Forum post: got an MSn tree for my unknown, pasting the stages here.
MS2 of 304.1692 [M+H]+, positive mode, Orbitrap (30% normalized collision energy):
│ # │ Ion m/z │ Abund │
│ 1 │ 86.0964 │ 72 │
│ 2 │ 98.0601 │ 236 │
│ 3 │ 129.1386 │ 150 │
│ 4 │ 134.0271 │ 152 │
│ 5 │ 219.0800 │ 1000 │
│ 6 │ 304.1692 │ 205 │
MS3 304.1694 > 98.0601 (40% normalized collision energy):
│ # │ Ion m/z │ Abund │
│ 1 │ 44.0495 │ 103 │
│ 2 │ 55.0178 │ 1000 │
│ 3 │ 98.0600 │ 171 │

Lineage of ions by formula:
C13H26N3O3S+ -(C8H18N2O2S)-> C5H8NO+
From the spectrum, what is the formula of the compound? C13H25N3O3S
Molecular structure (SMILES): CN1CCN(C(=O)CCN2CCCS2(=O)=O)C(C)(C)C1
